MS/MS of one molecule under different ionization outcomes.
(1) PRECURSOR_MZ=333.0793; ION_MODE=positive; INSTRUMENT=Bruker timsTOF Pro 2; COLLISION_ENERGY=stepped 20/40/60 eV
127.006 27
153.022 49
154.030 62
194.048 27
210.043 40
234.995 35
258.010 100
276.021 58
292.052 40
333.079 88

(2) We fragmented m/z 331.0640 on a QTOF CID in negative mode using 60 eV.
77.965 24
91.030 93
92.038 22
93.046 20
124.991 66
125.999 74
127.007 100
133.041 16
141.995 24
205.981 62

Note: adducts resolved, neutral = 332.0720 from 333.0793 as [M+H]+; 332.0713 from 331.0640 as [M-H]-.
Identify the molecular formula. C12H17ClN4O3S
Major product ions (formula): from the [M+H]+ precursor, 292.052 C10H15ClN3O3S+; 276.021 C9H11ClN3O3S+; 258.010 C9H9ClN3O2S+; 153.022 C7H6ClN2+; 127.006 C5H4ClN2+
Output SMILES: CC(CC#N)NS(=O)(=O)c1cnc(NCCCO)c(Cl)c1
